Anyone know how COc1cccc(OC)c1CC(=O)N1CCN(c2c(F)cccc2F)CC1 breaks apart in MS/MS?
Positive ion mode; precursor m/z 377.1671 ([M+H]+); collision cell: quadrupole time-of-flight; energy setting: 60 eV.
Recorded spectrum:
strong (>30%): 91.054 156.063
medium (5-30%): 77.038 93.070 121.065 123.081 151.076 199.105
CCS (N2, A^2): 184.8
